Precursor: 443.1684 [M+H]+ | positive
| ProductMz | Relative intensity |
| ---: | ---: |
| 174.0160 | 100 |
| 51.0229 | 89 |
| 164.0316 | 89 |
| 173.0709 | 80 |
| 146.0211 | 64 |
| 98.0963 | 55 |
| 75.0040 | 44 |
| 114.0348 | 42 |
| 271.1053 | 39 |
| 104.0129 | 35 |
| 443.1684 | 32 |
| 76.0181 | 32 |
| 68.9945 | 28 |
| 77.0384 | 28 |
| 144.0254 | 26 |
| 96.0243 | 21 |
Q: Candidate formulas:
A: C23H21F3N4O2 (-1.2 ppm), C14H23F4N8O2P (-1.5 ppm), C16H30N2O10S (-2.2 ppm), C15H28FN4O8P (-4.0 ppm); 117 CHNOPSFCl formulas within 5 ppm
Q: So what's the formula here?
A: C23H21F3N4O2
Q: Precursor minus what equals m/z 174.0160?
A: C16H19N3O
Q: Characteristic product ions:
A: 77.0384 = phenyl
Q: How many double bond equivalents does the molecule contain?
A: 14
Q: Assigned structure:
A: O=C(c1ccc(C(F)(F)F)nc1)N1CCC(Cn2nc(-c3ccccc3)ccc2=O)CC1
Q: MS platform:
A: Orbitrap ID-X, MSn scans merged into one pseudo-MS2
Q: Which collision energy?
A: merged NCE 20/40/45/60
